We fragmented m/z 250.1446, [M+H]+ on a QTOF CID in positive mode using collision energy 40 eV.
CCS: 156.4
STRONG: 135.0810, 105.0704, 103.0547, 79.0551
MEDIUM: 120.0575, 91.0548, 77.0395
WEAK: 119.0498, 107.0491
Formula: C14H19NO3
Fragments: 135.0810 C9H11O+, 105.0704 C8H9+, 103.0547 C8H7+, 79.0551 C6H7+, 77.0395 C6H5+
Groups: carboxylic acid, methoxy, tertiary amine, benzene ring, pyrrolidine
Smiles: COc1ccc(CCN2CCCC2C(=O)O)cc1
